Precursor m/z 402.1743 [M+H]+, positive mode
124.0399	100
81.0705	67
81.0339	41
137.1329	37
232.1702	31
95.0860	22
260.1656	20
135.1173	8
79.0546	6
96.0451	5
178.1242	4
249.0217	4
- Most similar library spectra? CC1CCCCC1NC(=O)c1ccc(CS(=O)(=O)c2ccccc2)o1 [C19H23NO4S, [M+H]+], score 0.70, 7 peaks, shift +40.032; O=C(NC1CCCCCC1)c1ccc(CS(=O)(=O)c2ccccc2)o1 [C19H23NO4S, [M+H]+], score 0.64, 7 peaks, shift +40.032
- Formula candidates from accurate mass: C24H29Cl2N (-1.7 ppm), C22H27NO4S (+2.4 ppm), C14H26ClF2N5O4 (+7.2 ppm), C19H29ClFN3OS (-8.4 ppm); 97 CHNOPSFCl formulas within 10 ppm
- So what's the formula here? C22H27NO4S
- Can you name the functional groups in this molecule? amide, sulfone, benzene ring, furan
- SMILES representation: CC1(C)C2CCC1(C)C(NC(=O)c1ccc(CS(=O)(=O)c3ccccc3)o1)C2
- MS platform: Bruker timsTOF Pro 2
- Collision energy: 40 eV
- CCS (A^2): 210.0
